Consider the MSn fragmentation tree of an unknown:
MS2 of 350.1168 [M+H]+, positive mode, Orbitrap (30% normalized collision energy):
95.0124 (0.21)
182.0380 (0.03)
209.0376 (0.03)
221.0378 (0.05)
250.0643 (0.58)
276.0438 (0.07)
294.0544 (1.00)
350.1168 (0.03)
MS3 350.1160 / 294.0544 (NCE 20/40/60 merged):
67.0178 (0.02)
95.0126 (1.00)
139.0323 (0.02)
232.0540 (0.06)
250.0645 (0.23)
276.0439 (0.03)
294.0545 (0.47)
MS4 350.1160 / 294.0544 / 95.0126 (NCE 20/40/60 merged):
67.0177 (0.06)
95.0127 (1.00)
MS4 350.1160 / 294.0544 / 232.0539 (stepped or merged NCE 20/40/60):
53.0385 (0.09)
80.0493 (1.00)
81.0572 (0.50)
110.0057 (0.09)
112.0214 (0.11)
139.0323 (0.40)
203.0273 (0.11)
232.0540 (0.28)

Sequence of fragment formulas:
C16H20N3O4S+, minus C4H8 gives C12H12N3O4S+, minus C7H9N3O2S gives C5H3O2+
C16H20N3O4S+, minus C4H8 gives C12H12N3O4S+, minus CH2O3 gives C11H10N3OS+
{"formula": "C16H19N3O4S", "smiles": "CC(C)(C)OC(=O)N1CCc2nc(NC(=O)c3ccoc3)sc2C1"}
